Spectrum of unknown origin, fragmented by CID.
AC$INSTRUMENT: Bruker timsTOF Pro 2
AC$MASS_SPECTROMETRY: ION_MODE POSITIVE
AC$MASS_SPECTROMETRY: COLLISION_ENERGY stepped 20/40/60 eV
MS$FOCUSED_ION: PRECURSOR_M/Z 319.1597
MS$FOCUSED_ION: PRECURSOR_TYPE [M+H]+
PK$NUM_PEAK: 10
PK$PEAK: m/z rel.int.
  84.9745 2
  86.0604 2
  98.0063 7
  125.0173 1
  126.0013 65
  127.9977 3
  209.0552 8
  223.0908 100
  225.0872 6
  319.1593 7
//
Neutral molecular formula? C16H22N4OS. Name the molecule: 2-[(3,5-dimethyl-1H-pyrazol-1-yl)methyl]-1-(2-methyl-1,3-thiazole-4-carbonyl)piperidine. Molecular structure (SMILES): Cc1cc(C)n(CC2CCCCN2C(=O)c2csc(C)n2)n1.
